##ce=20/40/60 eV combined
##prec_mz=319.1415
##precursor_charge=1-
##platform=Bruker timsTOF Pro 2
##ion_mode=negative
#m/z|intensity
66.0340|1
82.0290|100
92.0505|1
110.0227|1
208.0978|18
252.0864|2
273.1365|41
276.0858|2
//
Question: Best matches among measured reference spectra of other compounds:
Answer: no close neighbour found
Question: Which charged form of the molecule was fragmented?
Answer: [M+HCOO]-
Question: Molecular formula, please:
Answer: C14H18N4O2
Question: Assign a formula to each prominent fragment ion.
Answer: 273.1365 C14H17N4O2-; 82.0290 C4H4NO-
Question: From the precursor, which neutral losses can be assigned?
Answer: CH2O2 (formic acid from the adduct) to 273.1365
Question: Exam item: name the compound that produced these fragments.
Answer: 3-[(5-methyl-1,2-oxazol-3-yl)methyl]-1-[2-(phenylamino)ethyl]urea
Question: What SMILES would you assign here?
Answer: Cc1cc(CNC(=O)NCCNc2ccccc2)no1
